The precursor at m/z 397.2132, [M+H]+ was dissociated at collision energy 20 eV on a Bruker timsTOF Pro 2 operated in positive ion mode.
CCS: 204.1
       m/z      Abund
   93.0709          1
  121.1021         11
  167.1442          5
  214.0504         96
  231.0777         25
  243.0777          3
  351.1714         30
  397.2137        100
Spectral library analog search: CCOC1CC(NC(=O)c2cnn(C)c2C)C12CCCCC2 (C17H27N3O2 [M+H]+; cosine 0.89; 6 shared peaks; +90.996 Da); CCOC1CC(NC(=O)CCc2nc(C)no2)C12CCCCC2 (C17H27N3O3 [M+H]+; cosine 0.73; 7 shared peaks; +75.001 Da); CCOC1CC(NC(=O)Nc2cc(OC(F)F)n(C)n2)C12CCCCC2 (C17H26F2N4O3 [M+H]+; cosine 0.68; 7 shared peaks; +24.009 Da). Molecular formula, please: C23H28N2O4. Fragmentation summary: 351.1714 C21H23N2O3+; 231.0777 C12H11N2O3+; 214.0504 C12H8NO3+. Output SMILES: CCOC1CC(NC(=O)c2cccc(NC(=O)c3ccco3)c2)C12CCCCC2.
